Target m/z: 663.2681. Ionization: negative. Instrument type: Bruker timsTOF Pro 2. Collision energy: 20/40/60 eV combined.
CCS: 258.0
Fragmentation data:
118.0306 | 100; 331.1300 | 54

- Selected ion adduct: [2M-H]-
- Exact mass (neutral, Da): 332.1372
- Give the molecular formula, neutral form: C17H20N2O5
- Fragment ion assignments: 331.1300 C17H19N2O5-, 118.0306 C7H4NO-
- Top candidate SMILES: CC(Oc1ccccc1C#N)C(=O)N(CC(=O)O)C1CCOCC1
